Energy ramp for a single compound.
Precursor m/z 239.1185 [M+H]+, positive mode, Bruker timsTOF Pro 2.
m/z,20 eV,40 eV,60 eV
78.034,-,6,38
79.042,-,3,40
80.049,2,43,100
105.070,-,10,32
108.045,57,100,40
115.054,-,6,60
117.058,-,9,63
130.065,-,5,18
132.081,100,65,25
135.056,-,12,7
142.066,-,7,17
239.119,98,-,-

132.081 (C9H10N+) rules the low-energy spectrum, and 80.049 (C5H6N+) rules the high-energy one.
Fragments	142.066 C10H8N+; 135.056 C7H7N2O+; 132.081 C9H10N+; 130.065 C9H8N+; 117.058 C8H7N+; 115.054 C9H7+; 108.045 C6H6NO+; 105.070 C8H9+
Formula	C15H14N2O
Smiles	c1cccc2c1CCN(C(=O)c1cccnc1)C2
